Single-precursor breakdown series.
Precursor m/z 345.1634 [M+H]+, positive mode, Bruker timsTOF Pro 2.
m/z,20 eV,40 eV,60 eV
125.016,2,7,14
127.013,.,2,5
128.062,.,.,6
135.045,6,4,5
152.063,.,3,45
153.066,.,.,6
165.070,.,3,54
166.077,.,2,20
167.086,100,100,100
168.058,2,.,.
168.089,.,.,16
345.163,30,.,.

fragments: 167.086 C13H11+; 165.070 C13H9+; 152.063 C12H8+; 125.016 C5H5N2S+
formula: C19H24N2O2S
smiles: c1ccccc1-c1ccc(CN2CCC(NS(C)(=O)=O)CC2)cc1
